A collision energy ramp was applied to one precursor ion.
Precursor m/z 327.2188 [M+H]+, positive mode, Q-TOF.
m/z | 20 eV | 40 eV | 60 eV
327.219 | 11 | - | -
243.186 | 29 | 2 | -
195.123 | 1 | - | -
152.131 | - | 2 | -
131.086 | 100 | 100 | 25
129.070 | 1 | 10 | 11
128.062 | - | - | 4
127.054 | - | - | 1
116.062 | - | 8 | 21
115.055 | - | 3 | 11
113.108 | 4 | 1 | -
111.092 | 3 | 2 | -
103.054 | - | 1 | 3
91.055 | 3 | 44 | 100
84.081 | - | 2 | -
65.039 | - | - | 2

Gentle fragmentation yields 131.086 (C10H11+) as the main ion, while stronger fragmentation makes 91.055 (C7H7+) the main ion.
Fragments	243.186 C16H23N2+, 131.086 C10H11+, 129.070 C10H9+, 116.062 C9H8+, 115.055 C9H7+, 91.055 C7H7+
Formula	C19H26N4O
Smiles	CC(=Cc1ccccc1)CN1CCN(C(C)c2nc(C)no2)CC1
